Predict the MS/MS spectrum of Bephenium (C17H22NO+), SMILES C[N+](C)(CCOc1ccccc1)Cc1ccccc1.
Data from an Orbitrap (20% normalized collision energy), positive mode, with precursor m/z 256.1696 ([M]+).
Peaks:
|m/z|Rel. Int.|
|:---|:---|
|256.170|876|
|164.107|395|
|91.054|784|
|72.081|1000|
